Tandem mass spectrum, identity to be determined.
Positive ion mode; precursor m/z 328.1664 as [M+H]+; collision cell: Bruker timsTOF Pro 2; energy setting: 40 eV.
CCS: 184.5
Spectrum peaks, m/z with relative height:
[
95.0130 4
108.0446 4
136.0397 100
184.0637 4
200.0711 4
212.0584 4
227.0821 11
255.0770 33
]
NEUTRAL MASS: 327.1583
FORMULA: C18H21N3O3
GROUPS: amide; methoxy; benzene ring; pyridine
SMILES: CCN(CC)C(=O)c1cccc(NC(=O)c2ccc(OC)nc2)c1
NAME: N-[3-(diethylcarbamoyl)phenyl]-6-methoxypyridine-3-carboxamide
